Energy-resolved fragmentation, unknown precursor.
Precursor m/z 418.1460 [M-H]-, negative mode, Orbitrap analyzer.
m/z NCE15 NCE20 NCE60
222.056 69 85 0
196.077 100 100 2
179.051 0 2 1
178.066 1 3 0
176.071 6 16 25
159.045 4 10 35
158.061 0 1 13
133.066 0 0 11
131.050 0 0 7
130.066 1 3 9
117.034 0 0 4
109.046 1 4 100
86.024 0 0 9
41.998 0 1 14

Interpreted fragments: 176.071 C10H10NO2-, 159.045 C10H7O2-, 158.061 C10H8NO-, 133.066 C9H9O-, 109.046 C7H6F-, 41.998 CNO-. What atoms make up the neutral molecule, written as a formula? C25H22FNO4. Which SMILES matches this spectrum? CC(Cc1ccccc1F)(NC(=O)OCC1c2ccccc2-c2ccccc21)C(=O)O.
